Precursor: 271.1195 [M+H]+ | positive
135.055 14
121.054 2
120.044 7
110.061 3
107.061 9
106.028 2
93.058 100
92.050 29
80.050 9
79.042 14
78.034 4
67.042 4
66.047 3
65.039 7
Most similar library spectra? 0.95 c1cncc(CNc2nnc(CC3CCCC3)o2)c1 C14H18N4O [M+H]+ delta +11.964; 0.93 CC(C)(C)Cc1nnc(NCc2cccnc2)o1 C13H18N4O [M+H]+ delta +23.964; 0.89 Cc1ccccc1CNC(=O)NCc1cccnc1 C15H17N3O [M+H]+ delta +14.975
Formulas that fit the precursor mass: C9H17F3N4S (-1.4 ppm), C14H14N4O2 (+2.0 ppm), C11H18ClF3N2 (+4.3 ppm); 21 CHNOPSFCl formulas within 10 ppm
Formula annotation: C14H14N4O2
Key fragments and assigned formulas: 135.055 C7H7N2O+, 107.061 C6H7N2+, 93.058 C6H7N+, 92.050 C6H6N+, 79.042 C5H5N+
Loss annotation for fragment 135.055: C7H8N2O
Which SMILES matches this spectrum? c1(-c2cc(C)oc2C)nnc(NCc2cccnc2)o1
Instrument: Bruker timsTOF Pro 2
Collision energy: 60 eV
CCS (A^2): 172.1
